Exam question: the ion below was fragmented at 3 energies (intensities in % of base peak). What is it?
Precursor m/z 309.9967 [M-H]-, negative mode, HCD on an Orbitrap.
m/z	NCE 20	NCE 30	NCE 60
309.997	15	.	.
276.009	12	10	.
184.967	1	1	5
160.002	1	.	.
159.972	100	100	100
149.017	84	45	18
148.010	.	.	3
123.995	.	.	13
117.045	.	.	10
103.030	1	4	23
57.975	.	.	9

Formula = C13H11Cl2N3S
Smiles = SC(=NCc1cccnc1)Nc1ccc(Cl)c(Cl)c1
